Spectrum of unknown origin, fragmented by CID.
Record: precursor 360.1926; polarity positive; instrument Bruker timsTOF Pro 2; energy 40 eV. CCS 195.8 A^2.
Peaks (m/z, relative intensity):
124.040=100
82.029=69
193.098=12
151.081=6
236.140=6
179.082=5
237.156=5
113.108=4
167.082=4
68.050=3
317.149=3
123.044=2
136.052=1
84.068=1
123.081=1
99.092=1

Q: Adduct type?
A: [M+H]+
Q: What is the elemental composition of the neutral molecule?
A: C19H25N3O4
Q: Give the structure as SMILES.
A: COc1ccc(OCCN2CCN(C(=O)c3c(C)noc3C)CC2)cc1
